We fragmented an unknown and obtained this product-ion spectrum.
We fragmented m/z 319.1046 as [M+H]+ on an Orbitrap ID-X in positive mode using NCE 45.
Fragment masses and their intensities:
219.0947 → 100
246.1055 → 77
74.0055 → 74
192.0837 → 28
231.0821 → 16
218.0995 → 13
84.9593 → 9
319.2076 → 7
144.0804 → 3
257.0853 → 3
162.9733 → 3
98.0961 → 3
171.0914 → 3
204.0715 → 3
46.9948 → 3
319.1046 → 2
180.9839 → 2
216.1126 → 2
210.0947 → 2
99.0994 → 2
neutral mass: 318.0973
fragments: 257.0853 C13H13N4S+, 192.0837 C11H14NS+, 144.0804 C10H10N+
formula: C15H18N4S2
smiles: C1CCCCc2c1cc(-c1cnnc(SC)n1)nc2SC
